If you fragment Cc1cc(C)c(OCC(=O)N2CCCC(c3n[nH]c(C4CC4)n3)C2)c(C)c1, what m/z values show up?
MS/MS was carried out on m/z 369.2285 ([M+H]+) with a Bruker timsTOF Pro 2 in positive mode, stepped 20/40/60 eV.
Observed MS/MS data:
369.2292[100] <C21H29N4O2+>
191.1300[97] <C10H15N4+>
136.0876[21] <C7H10N3+>
162.1032[18] <C9H12N3+>
233.1406[14] <C12H17N4O+>
234.1476[9] <C14H20NO2+>
149.0966[8] <C10H13O+>
193.1454[8] <C10H17N4+>
163.1008[5]
205.1453[4] <C11H17N4+>
119.0864[3] <C9H11+>
351.2186[3] <C21H27N4O+>
164.1189[3] <C9H14N3+>
235.1556[3] <C12H19N4O+>
174.1030[2] <C10H12N3+>
